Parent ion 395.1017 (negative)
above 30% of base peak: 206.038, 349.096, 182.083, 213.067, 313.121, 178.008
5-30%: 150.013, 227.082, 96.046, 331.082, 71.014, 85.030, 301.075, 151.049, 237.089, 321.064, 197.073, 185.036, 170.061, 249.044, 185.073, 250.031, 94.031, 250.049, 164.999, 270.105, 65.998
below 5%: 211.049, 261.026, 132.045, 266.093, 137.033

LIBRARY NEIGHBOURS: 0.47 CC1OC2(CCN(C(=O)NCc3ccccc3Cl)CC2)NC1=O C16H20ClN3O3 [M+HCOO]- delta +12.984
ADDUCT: [M+HCOO]-
FORMULA: C17H19ClN2O4
FRAGMENTS: 349.096 C17H18ClN2O4-; 213.067 C12H9N2O2-; 206.038 C11H9ClNO-
SMILES: c1ccc(Cl)c(-c2cnc(CCC(=O)NCC3(O)CCOC3)o2)c1
INSTRUMENT: Bruker timsTOF Pro 2
COLLISION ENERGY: 40 eV
CCS: 189.3
